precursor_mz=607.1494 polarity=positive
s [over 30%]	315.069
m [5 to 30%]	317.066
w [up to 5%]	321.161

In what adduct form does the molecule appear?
[2M+Na]+
Formula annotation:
C13H13FN4OS
What's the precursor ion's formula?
C26H26F2N8NaO2S2+
Which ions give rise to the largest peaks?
315.069 C13H13FN4NaOS+
Which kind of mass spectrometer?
Bruker timsTOF Pro 2
Collision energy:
20 eV
CCS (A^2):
242.7
